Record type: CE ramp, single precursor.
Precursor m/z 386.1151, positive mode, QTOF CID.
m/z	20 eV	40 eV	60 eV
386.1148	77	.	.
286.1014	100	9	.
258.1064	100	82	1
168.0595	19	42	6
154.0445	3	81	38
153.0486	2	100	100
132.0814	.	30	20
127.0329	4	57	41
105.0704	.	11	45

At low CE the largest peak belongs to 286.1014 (C15H16N3OS+); by high CE, 153.0486 (C7H9N2S+) is largest.
Question: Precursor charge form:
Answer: [M+H]+
Question: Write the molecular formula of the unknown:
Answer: C17H18F3N3O2S
Question: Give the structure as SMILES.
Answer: O=C(C(OCC(F)(F)F)c1ccccc1)N1CCN(c2nccs2)CC1
Question: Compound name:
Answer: 2-phenyl-1-[4-(1,3-thiazol-2-yl)piperazin-1-yl]-2-(2,2,2-trifluoroethoxy)ethan-1-one
